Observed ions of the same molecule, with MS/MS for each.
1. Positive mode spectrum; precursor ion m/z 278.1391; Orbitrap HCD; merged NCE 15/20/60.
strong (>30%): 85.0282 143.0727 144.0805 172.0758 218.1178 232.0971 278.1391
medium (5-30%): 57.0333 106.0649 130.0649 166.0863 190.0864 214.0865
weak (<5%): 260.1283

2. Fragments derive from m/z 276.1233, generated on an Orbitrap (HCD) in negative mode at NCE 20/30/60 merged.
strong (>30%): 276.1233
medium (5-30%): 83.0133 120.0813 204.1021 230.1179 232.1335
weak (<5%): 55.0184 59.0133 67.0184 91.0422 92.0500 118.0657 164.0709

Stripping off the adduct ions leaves 277.1318 from 278.1391 as [M+H]+; 277.1306 from 276.1233 as [M-H]-.
Q: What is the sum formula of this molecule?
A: C15H19NO4
Q: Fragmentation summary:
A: from the [M+H]+ precursor, 232.0971 C13H14NO3+; 172.0758 C11H10NO+; 144.0805 C10H10N+; 143.0727 C10H9N+; 85.0282 C4H5O2+
Q: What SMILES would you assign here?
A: CCOC1CC1C(=O)Nc1ccc(CCC(=O)O)cc1
